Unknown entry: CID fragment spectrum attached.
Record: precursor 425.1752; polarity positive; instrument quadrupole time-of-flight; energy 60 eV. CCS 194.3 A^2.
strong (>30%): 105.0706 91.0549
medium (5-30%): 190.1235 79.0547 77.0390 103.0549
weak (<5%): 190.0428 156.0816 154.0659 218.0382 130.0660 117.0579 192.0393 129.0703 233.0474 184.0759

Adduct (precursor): [M+H]+. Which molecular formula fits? C23H25ClN4O2. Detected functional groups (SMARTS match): tertiary amine, aniline nitrogen, benzene ring, morpholine, aryl chloride. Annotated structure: c1(NCc2ccccc2CN2CCOCC2)cnn(Cc2ccccc2)c(=O)c1Cl. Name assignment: 2-benzyl-4-chloro-5-[({2-[(morpholin-4-yl)methyl]phenyl}methyl)amino]-2,3-dihydropyridazin-3-one.
